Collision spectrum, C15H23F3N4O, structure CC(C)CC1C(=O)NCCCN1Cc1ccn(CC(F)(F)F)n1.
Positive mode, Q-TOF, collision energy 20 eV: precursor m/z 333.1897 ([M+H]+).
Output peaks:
100.1130; 0.03
114.1285; 0.15
163.0486; 0.05
192.0751; 0.06
206.0907; 0.72
262.1532; 0.82
305.1958; 1.00
333.1910; 0.13
CCS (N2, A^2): 174.2
